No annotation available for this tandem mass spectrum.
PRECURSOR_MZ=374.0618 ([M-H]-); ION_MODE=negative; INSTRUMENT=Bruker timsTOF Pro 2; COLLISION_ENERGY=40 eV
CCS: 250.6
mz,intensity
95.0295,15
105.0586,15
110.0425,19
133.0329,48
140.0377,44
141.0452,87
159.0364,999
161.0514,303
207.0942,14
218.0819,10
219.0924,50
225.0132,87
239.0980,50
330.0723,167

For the [M-H]- case the neutral comes to 374.0618 + 1.0073 = 375.0691 Da.
Formula: C17H14FN3O4S, +0.5 ppm, RDBE 12 (one of 149 candidates at 10 ppm).
Fragment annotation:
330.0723 C16H13FN3O2S-, loss of carbon dioxide (CO2)
161.0514 C9H6FN2-, loss of C8H7NO4S
159.0364 C9H4FN2-, loss of C8H9NO4S
141.0452 C9H5N2-, loss of C8H8FNO4S
Fragment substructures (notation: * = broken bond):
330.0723 *Cc1cccc(NS(=O)(=O)c2cnn(-c3ccccc3F)c2)c1
161.0514 *c1cnn(-c2ccccc2F)c1
159.0364 *c1cnn(-c2ccccc2F)c1
141.0452 *c1cnn(-c2ccccc2*)c1
Structure: O=C(O)Cc1cccc(NS(=O)(=O)c2cnn(-c3ccccc3F)c2)c1 (C17H14FN3O4S).
